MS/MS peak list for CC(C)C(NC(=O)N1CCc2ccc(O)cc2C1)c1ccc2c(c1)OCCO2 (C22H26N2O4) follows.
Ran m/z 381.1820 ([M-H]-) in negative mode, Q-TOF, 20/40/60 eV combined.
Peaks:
strong (>30%): 148.077 381.183 119.050
medium (5-30%): 191.083
weak (<5%): 189.091 146.061
CCS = 187.8
